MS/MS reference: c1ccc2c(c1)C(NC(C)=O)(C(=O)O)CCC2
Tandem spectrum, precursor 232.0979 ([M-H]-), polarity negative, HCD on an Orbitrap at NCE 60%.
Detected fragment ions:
41.0028 | 0.05 C2HO-; 41.9981 | 0.61 CNO-; 58.0293 | 1.00 C2H4NO-
